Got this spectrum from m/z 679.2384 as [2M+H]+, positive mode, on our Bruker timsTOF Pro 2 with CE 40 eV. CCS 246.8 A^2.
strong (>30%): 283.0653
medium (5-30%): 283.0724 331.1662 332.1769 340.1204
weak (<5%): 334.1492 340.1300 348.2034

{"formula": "C17H17N5OS", "fragments": "283.0653 C14H11N4OS+", "rdbe": "12", "name": "N-cyclopropyl-4-({[3-(thiophen-2-yl)-1H-1,2,4-triazol-5-yl]methyl}amino)benzamide", "smiles": "O=C(NC1CC1)c1ccc(NCc2nc(-c3cccs3)n[nH]2)cc1"}
